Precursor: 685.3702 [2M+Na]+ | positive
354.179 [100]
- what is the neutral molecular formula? C18H25N3O3
- Instrument: Bruker timsTOF Pro 2
- Which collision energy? stepped 20/40/60 eV
- CCS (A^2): 256.6
